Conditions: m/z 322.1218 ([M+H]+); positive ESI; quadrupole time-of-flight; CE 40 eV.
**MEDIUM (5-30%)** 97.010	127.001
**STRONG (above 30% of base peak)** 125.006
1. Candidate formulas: C15H19N3O3S (-0.6 ppm), C11H22ClF2NO5 (-2.9 ppm), C15H16FN3O4 (+6.4 ppm), C12H18ClF2N5O (-7.1 ppm); 52 CHNOPSFCl formulas within 10 ppm
2. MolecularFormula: C15H19N3O3S
3. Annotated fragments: 125.006 C6H5OS+, 97.010 C5H5S+
4. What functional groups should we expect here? amide; thiophene
5. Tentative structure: Cc1noc(C(NC(=O)c2cscc2C)C2CCOCC2)n1
